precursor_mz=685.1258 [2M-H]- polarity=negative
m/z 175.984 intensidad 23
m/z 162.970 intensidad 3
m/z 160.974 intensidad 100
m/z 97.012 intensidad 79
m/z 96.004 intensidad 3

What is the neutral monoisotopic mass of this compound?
343.0660
Assigned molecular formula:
C13H17N3O4S2
Major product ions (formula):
175.984 C5H6NO2S2-, 160.974 C5H5O2S2-, 97.012 C5H5S-
Structure, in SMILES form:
Cc1ccsc1S(=O)(=O)NC(C(=O)O)c1c(C)nn(C)c1C
Proposed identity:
2-(3-methylthiophene-2-sulfonamido)-2-(1,3,5-trimethyl-1H-pyrazol-4-yl)acetic acid
Instrument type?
Bruker timsTOF Pro 2
Energy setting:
60 eV
Collision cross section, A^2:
238.6
